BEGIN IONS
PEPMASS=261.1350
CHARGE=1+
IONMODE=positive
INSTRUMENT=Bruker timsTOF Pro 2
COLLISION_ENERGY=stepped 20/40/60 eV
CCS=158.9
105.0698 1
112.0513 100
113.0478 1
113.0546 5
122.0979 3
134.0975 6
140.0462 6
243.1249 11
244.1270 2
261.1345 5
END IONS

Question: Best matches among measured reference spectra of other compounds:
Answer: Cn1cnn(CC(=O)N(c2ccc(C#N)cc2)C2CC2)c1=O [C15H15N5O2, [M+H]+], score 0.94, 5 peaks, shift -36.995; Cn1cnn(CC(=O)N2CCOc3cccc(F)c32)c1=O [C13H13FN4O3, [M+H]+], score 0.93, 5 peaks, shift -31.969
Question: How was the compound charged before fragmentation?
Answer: [M+H]+
Question: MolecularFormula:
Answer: C13H16N4O2
Question: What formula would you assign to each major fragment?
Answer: 243.1249 C13H15N4O+; 140.0462 C5H6N3O2+; 134.0975 C9H12N+; 112.0513 C4H6N3O+
Question: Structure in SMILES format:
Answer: Cc1cc(C)ccc1NC(=O)Cn1ncn(C)c1=O
